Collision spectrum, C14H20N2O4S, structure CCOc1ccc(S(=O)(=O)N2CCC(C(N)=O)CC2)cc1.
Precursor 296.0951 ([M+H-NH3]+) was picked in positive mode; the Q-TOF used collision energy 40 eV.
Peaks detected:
strong (>30%): 77.039 [C6H5+] 91.054 [C7H7+] 109.029 121.065 [C8H9O+]
medium (5-30%): 65.039 [C5H5+] 82.065 [C5H8N+] 93.032 [C6H5O+] 103.054 [C8H7+] 137.060 185.027 [C8H9O3S+]
weak (<5%): 63.025 81.033 [C5H5O+] 92.026 [C6H4O+] 93.071 [C7H9+]
CCS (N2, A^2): 162.5
